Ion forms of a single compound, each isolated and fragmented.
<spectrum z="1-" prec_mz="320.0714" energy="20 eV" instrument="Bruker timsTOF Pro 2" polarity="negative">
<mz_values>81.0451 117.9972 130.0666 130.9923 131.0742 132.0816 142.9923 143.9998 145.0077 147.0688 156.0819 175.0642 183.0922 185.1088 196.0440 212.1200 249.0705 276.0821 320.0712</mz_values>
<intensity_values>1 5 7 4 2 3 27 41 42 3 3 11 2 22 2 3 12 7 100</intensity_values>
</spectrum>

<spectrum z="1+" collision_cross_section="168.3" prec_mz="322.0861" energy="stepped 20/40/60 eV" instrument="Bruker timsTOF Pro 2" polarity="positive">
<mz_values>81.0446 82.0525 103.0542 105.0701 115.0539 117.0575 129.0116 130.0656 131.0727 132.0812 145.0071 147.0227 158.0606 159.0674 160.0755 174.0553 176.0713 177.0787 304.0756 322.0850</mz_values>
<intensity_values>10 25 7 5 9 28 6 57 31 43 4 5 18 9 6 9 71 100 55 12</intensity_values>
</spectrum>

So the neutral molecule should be 321.0787 from 320.0714 as [M-H]-, 321.0788 from 322.0861 as [M+H]+.
formula: C14H15N3O4S
fragments: from the [M-H]- precursor, 276.0821 C13H14N3O2S-; 175.0642 C10H9NO2-; 145.0077 C4H5N2O2S-; 143.9998 C4H4N2O2S-; 142.9923 C4H3N2O2S-
smiles: Cn1cc(S(=O)(=O)N2CCCc3c(C(=O)O)cccc32)cn1
name: 1-[(1-methyl-1H-pyrazol-4-yl)sulfonyl]-1,2,3,4-tetrahydroquinoline-5-carboxylic acid
